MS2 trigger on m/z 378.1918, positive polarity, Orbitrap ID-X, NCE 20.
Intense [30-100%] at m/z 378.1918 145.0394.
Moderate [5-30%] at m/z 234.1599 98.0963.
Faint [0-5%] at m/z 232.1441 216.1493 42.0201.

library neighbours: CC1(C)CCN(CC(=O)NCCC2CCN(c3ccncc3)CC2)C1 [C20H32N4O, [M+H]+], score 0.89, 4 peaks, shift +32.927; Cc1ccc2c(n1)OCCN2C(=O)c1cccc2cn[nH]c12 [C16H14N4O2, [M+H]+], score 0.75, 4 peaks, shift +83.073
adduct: [M+H]+
candidate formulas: C17H28FNO7 (-1.2 ppm), C21H23N5O2 (-1.7 ppm), C18H29F2NO3S (+2.4 ppm), C16H26F3N5S (-4.2 ppm); 32 CHNOPSFCl formulas within 5 ppm
formula: C21H23N5O2
groups: amide, benzene ring, piperidine, imidazole
smiles: O=C(c1ccc2nc[nH]c2c1)N1CCC(Cn2nc3c(cc2=O)CCC3)CC1
